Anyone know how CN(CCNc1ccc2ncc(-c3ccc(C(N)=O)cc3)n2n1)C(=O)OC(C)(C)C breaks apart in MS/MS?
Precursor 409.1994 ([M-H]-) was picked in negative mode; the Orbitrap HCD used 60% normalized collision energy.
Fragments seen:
+++ (> 30 %): [57.0342 41.9981]
++ (5–30 %): [237.0781]
